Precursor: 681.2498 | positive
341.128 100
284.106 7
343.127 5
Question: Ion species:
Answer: [2M+H]+
Question: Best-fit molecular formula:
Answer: C14H20N4O4S
Question: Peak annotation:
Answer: 284.106 C12H18N3O3S+
Question: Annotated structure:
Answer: C=CCNS(=O)(=O)c1cccc(C(=O)NCCNC(=O)NC)c1
Question: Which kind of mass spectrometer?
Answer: Bruker timsTOF Pro 2
Question: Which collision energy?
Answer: 20 eV
Question: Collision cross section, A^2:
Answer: 238.6
